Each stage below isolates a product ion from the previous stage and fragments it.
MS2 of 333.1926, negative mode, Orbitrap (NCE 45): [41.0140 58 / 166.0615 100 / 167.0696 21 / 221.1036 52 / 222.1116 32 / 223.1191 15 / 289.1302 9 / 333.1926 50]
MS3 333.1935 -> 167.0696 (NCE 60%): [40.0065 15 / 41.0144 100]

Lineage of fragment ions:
C17H25N4O3- -(C10H16NO)-> C7H9N3O2-
ADDUCT: [M-H]-
FORMULA: C17H26N4O3
SMILES: C=CC(C)(CC)C(=O)N1CCC(c2nc(C(=O)OCC)n[nH]2)CC1
